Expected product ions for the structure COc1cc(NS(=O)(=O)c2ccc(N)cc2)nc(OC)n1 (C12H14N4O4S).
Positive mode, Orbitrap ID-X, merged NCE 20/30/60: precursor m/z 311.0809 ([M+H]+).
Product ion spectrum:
156.077:100 C6H10N3O2+
156.012:97 C6H6NO2S+
311.081:86 C12H15N4O4S+
92.049:84 C6H6N+
108.044:80
65.038:26
245.104:22
110.060:19
218.024:14 C6H8N3O4S+
154.061:13 C6H8N3O2+
173.059:13
141.053:10 C5H7N3O2+
155.069:8 C6H9N3O2+
80.049:5
127.050:5 C5H7N2O2+
99.055:4 C4H7N2O+
125.058:4 C5H7N3O+
